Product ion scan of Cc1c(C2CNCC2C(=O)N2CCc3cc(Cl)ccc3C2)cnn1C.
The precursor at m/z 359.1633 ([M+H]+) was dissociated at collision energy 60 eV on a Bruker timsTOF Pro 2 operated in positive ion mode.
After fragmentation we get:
big peaks (above 30% of base peak) at m/z 109.077 [C6H9N2+].
mid-size peaks (5-30%) at m/z 94.066 [C6H8N+]; 121.076 [C7H9N2+]; 123.092 [C7H11N2+]; 135.092 [C8H11N2+]; 138.103 [C7H12N3+]; 150.103 [C8H12N3+]; 163.087 [C9H11N2O+]; 166.042 [C9H9ClN+].
small peaks (below 5%) at m/z 95.061 [C5H7N2+]; 96.045 [C5H6NO+]; 107.060 [C6H7N2+]; 111.092 [C6H11N2+]; 115.055 [C9H7+]; 116.061 [C9H8+]; 139.031 [C8H8Cl+]; 147.092 [C9H11N2+]; 151.032 [C9H8Cl+]; 168.059 [C9H11ClN+]; 176.026 [C10H7ClN+].
